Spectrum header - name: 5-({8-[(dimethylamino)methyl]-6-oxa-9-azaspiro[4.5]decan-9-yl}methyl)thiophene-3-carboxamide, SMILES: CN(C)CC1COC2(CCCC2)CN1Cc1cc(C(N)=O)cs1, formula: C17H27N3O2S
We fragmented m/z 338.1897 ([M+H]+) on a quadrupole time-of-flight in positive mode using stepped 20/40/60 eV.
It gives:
- tall [30-100%]: 113.0062 [C5H5OS+], 140.0172 [C6H6NOS+], 293.1330 [C15H21N2O2S+], 338.1907 [C17H28N3O2S+]
- medium [5-30%]: 85.0116 [C4H5S+]
- short [0-5%]: 97.0113 [C5H5S+], 112.0223 [C5H6NS+], 154.1231 [C9H16NO+]
Collision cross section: 177.2
